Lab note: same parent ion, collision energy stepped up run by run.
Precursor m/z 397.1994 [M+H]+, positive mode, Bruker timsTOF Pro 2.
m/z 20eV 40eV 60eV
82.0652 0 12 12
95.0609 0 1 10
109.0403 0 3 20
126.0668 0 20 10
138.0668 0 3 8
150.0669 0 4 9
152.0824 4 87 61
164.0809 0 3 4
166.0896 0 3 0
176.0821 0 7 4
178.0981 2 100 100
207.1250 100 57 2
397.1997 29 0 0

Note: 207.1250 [C10H15N4O+] is the top peak at low CE, replaced by 178.0981 [C9H12N3O+] once the energy is high.
Question: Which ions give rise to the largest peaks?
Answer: 207.1250 C10H15N4O+, 178.0981 C9H12N3O+, 152.0824 C7H10N3O+, 126.0668 C5H8N3O+, 109.0403 C5H5N2O+, 82.0652 C5H8N+
Question: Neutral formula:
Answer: C20H24N6O3
Question: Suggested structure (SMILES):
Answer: CCOc1ccc(-c2noc(CN3CCN(c4nccc(OC)n4)CC3)n2)cc1
